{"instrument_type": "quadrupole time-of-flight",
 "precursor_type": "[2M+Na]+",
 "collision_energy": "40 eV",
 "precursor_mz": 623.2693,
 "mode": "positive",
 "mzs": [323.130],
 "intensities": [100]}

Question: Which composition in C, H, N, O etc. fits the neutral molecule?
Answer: C13H18F2N4O2
